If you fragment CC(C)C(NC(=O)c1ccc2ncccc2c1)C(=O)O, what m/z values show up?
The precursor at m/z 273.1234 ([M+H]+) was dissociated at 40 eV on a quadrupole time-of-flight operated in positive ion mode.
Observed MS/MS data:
128.0499, 5
129.0576, 100
156.0449, 10
158.0605, 20
173.0716, 29
174.0555, 5
184.0638, 5
185.0715, 4
197.0718, 7
209.1081, 3
227.1183, 99
229.1345, 12
CCS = 169.5
